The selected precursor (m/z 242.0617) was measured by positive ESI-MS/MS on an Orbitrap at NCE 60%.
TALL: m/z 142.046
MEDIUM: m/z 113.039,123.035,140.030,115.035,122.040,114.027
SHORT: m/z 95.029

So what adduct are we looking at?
[M+H]+
Give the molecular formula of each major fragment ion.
142.046 C7H6F2N+, 140.030 C7H4F2N+, 122.040 C7H5FN+, 115.035 C6H5F2+, 114.027 C6H4F2+
Note: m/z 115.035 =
C6H5F2+
Empirical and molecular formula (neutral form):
C11H9F2NO3
Hydrogen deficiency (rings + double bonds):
7
SMILES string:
C(=O)(O)C1CC(=O)N(c2ccc(F)cc2F)C1
Putative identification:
1-(2,4-difluorophenyl)-5-oxopyrrolidine-3-carboxylic acid
